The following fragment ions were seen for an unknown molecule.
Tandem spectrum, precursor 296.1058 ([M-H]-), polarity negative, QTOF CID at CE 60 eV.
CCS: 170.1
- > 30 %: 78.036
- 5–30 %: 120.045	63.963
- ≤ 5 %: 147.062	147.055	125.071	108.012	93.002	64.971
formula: C13H19N3O3S
smiles: CCS(=O)(=O)N1CCC(NC(=O)c2ccncc2)CC1
